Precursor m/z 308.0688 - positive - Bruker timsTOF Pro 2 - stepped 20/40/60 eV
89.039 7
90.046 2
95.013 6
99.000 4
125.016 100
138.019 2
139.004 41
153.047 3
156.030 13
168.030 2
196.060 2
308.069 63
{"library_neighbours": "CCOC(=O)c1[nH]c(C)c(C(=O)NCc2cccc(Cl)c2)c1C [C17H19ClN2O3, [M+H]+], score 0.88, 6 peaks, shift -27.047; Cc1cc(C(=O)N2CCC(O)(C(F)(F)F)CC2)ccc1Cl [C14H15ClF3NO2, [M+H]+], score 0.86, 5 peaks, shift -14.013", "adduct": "[M+H]+", "formula": "C15H14ClNO4", "fragments": "156.030 C6H6NO4+, 139.004 C6H3O4+, 125.016 C7H6Cl+", "rdbe": "9", "smiles": "O=C(O)c1ccc(C(=O)NCCCc2ccccc2Cl)o1"}
